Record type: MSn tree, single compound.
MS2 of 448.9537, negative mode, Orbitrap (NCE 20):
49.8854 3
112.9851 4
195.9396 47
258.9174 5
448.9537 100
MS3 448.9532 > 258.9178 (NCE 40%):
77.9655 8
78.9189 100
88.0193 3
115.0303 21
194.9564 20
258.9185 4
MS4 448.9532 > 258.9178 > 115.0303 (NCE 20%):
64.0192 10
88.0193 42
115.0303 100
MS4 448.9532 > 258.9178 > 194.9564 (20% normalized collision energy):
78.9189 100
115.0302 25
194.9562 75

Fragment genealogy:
C14H9BrF3N4O3S- -(C7H5F3N2O)-> C7H4BrN2O2S-
Question: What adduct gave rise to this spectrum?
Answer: [M-H]-
Question: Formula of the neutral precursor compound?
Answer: C14H10BrF3N4O3S
Question: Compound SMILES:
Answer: N#Cc1cc(Br)cc(S(=O)(=O)NC(=O)Cc2ccn(CC(F)(F)F)n2)c1
